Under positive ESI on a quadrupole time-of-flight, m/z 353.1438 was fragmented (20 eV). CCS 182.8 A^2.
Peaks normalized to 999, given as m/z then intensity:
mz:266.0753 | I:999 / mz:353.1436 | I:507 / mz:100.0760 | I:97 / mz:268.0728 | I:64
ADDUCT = [M+H]+
FORMULA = C19H20N4OS
SMILES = N#CCCn1cc(-c2csc(CN3CCOCC3)n2)c2ccccc21
NAME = 3-(3-{2-[(morpholin-4-yl)methyl]-1,3-thiazol-4-yl}-1H-indol-1-yl)propanenitrile
